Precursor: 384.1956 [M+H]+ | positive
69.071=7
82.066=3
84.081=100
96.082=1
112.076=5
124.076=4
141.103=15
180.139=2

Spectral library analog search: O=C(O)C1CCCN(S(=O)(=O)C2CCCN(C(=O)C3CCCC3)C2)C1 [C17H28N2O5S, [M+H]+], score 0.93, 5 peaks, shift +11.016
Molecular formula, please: C18H29N3O4S
Fragmentation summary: 141.103 C7H13N2O+; 124.076 C7H10NO+; 112.076 C6H10NO+; 84.081 C5H10N+; 69.071 C5H9+
Diagnostic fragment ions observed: 84.081 = tetrahydropyridinium (piperidine type)
Please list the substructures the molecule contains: amide, sulfonamide, piperidine
Best-matching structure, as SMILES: CC(C)c1cc(CNS(=O)(=O)C2CCCN(C(=O)C3CCCC3)C2)on1
Instrument: Bruker timsTOF Pro 2
Energy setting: 60 eV
Collision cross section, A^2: 190.1
